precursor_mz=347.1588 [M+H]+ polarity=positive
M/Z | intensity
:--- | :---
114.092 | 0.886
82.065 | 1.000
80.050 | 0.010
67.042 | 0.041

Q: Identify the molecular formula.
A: C16H21F3N2O3
Q: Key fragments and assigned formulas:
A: 114.092 C6H12NO+, 82.065 C5H8N+, 67.042 C4H5N+
Q: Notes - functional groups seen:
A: amide, methoxy, tertiary amine, benzene ring, pyrrolidine, trifluoromethyl
Q: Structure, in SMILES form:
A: COC1CC(C(=O)NCCOc2cccc(C(F)(F)F)c2)N(C)C1
Q: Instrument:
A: Bruker timsTOF Pro 2
Q: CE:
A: 40 eV
Q: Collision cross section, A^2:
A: 176.8
